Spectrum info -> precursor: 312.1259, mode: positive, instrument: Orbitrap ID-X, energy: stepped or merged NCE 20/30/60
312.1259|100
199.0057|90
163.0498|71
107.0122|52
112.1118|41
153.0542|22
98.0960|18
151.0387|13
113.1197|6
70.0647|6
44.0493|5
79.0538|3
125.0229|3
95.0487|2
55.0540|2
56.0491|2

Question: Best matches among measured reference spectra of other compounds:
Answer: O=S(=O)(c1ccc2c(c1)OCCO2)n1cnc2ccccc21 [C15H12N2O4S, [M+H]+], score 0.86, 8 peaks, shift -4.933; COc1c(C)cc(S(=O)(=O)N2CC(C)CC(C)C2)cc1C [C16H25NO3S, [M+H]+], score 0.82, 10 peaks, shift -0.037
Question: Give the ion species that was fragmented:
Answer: [M+H]+
Question: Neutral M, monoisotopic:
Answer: 311.1191
Question: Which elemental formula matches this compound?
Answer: C15H21NO4S
Question: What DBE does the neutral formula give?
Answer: 6
Question: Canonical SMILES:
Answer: CC1CC(C)CN(S(=O)(=O)c2ccc3c(c2)OCCO3)C1
Question: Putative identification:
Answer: 1-(2,3-dihydro-1,4-benzodioxin-6-ylsulfonyl)-3,5-dimethylpiperidine
